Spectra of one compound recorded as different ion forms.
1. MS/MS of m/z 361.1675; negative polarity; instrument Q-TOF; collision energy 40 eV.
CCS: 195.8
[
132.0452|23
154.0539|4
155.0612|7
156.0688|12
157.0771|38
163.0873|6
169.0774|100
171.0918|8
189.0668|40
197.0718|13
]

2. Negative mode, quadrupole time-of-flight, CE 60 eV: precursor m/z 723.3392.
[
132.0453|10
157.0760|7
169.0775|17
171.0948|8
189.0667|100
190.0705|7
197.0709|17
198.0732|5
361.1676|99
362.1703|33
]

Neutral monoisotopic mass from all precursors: 362.1748 from 361.1675 as [M-H]-; 362.1732 from 723.3392 as [2M-H]-.
{"formula": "C21H22N4O2", "fragments": "from the [2M-H]- precursor, 361.1676 C21H21N4O2-, 197.0709 C12H9N2O-, 189.0667 C10H9N2O2-, 169.0775 C11H9N2-, 132.0453 C8H6NO-", "name": "3-[2-(2-cyclopropyl-1H-1,3-benzodiazol-1-yl)acetamido]-N,2-dimethylbenzamide", "smiles": "CNC(=O)c1cccc(NC(=O)Cn2c(C3CC3)nc3ccccc32)c1C"}
